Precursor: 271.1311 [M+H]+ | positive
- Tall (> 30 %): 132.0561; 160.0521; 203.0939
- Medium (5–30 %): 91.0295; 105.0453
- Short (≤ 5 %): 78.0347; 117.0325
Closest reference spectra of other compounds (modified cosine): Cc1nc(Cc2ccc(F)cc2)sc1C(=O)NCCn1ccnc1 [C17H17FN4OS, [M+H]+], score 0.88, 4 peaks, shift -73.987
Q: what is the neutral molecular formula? C13H14N6O
Which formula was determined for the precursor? C13H15N6O+
Index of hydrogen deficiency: 10
Structural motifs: amide, pyridine, imidazole
What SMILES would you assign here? Cn1cnc2cc(C(=O)NCCn3ccnc3)cnc21
Name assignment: N-[2-(1H-imidazol-1-yl)ethyl]-3-methyl-3H-imidazo[4,5-b]pyridine-6-carboxamide
MS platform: Bruker timsTOF Pro 2
Collision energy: 20/40/60 eV combined
